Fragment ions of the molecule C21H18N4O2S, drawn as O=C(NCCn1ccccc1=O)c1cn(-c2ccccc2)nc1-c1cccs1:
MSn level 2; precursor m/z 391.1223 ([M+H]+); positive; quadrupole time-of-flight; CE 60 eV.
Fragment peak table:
INTENSE (> 30 %): 77.0385 [C6H5+],104.0496 [C7H6N+],122.0062,150.0013,197.0425,252.0592 [C14H10N3S+],253.0434 [C14H9N2OS+]
MODERATE (5–30 %): 116.0497
CCS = 198.1
